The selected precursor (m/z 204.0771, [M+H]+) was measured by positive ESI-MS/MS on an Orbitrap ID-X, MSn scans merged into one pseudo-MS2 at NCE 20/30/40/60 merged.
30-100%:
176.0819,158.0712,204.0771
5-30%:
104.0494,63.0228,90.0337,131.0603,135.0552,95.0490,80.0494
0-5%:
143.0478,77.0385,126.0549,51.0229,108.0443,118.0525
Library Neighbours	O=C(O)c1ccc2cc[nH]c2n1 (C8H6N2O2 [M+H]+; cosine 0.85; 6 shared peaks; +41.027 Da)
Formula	C10H9N3O2
Precursor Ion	C10H10N3O2+
Smiles	Cn1cc(-c2ccc(C(=O)O)nc2)cn1
